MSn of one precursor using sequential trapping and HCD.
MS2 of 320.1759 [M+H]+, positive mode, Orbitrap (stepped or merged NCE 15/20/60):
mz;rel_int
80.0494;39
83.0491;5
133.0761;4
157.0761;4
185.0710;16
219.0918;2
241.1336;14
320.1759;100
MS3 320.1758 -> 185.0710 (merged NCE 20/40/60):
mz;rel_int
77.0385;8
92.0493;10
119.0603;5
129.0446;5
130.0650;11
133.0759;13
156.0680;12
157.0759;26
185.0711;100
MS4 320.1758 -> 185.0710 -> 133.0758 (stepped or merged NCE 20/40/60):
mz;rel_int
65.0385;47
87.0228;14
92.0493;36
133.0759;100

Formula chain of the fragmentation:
C20H22N3O+ -(C9H13N)-> C11H9N2O+ -(C3O)-> C8H9N2+
Formula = C20H21N3O
Smiles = CC1(C)CC(=O)C2=C(C1)Nc1ccccc1NC2c1ccccn1
